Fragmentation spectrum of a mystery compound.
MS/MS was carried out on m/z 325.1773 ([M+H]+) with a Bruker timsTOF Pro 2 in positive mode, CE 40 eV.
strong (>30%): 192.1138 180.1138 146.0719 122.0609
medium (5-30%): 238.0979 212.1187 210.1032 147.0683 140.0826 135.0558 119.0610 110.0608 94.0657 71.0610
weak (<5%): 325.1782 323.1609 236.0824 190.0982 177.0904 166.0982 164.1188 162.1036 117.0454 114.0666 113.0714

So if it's [M+H]+, the molecule itself is 325.1773 - 1.0073 = 324.1700 Da.
How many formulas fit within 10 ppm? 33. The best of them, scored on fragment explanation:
C17H20N6O +0.5 ppm, 100%
C14H21FN6O2 -3.0 ppm, 87%
C15H25N4O2P -4.6 ppm, 87%
C16H25ClN4O -5.1 ppm, 87%
C14H24N6OS -9.9 ppm, 87%
Most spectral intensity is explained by C17H20N6O; it sits at +0.5 ppm with RDBE 11.
Peak-by-peak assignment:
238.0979 C14H12N3O+, loss of C3H9N3
192.1138 C10H14N3O+, loss of C7H7N3
180.1138 C9H14N3O+, loss of C8H7N3
146.0719 C8H8N3+, loss of C9H13N3O
140.0826 C6H10N3O+, loss of C11H11N3
119.0610 C7H7N2+, loss of C10H14N4O
94.0657 C6H8N+, loss of C11H13N5O
Fragment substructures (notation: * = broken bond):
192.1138 *CCC(C*)c1cc(O)nc(N(C)C)n1
140.0826 *c1cc(O)nc(N(C)C)n1
119.0610 *c1nccc(C)c1C#N
94.0657 *c1nccc(C)c1*
Identification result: 2-{3-[2-(dimethylamino)-6-hydroxypyrimidin-4-yl]pyrrolidin-1-yl}-4-methylpyridine-3-carbonitrile (C17H20N6O) with SMILES Cc1ccnc(N2CCC(c3cc(O)nc(N(C)C)n3)C2)c1C#N.
